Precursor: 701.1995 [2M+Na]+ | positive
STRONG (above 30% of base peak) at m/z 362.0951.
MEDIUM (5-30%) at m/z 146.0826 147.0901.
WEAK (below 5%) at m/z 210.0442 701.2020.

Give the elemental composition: C15H18FN3O3S. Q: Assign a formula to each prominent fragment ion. 147.0901 C7H12N2Na+. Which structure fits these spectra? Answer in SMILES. CC(C)Cn1cnc(S(=O)(=O)N2CCOc3ccc(F)cc32)c1. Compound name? 6-fluoro-4-{[1-(2-methylpropyl)-1H-imidazol-4-yl]sulfonyl}-3,4-dihydro-2H-1,4-benzoxazine. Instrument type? Bruker timsTOF Pro 2. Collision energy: stepped 20/40/60 eV. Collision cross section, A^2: 249.4.
